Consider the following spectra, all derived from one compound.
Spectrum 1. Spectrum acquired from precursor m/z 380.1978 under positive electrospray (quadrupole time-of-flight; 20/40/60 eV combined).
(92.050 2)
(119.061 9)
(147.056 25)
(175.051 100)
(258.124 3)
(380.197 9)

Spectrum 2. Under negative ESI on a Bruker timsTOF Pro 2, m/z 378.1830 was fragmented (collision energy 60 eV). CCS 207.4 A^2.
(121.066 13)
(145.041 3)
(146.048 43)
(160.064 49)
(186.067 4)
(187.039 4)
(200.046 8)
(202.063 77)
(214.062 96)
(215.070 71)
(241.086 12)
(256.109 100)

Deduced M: 379.1905 from 380.1978 as [M+H]+, 379.1903 from 378.1830 as [M-H]-.
1. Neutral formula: C22H25N3O3
2. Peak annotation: from the [M-H]- precursor, 256.109 C14H14N3O2-, 214.062 C11H8N3O2-, 202.063 C10H8N3O2-, 146.048 C8H6N2O-, 121.066 C8H9O-
3. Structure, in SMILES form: C1CN(C(=O)c2ccc3c(c2)[nH]c(=O)n3C)CCC1Oc1c(C)cccc1C
4. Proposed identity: 5-[4-(2,6-dimethylphenoxy)piperidine-1-carbonyl]-1-methyl-2,3-dihydro-1H-1,3-benzodiazol-2-one
